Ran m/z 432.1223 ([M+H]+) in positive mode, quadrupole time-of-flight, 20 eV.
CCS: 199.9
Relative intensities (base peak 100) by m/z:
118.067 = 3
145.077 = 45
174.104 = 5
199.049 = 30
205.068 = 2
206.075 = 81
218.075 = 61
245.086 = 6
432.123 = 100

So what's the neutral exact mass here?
431.1140
What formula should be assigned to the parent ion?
C19H17F3N7S+
Propose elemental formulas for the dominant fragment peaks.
218.075 C11H12N3S+; 206.075 C10H12N3S+; 174.104 C10H12N3+
Assign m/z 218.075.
C11H12N3S+
m/z 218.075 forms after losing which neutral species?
C8H5F3N4
Formula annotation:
C19H16F3N7S
How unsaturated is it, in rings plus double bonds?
14
Functional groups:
thioether; benzene ring; trifluoromethyl
Best-matching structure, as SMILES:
Cc1ccccc1-c1nnc(SCc2nnnn2-c2ccc(C(F)(F)F)cc2)n1C
